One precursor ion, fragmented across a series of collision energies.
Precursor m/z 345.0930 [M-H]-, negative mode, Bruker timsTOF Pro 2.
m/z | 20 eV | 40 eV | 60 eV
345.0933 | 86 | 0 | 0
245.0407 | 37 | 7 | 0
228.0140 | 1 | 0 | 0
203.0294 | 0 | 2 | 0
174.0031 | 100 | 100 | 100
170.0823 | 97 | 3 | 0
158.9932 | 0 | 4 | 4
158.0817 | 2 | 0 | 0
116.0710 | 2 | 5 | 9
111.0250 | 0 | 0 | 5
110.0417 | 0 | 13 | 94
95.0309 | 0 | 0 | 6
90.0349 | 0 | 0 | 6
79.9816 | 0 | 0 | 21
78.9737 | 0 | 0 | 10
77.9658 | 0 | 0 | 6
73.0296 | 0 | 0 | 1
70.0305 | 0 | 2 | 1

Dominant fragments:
245.0407 C9H10FN2O3S-; 174.0031 C6H5FNO2S-; 170.0823 C8H12NO3-; 79.9816 H2NO2S-
Determine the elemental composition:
C14H19FN2O5S
Which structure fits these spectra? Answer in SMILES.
CC(NC(=O)CCNS(=O)(=O)c1ccc(F)cc1)C(C)C(=O)O
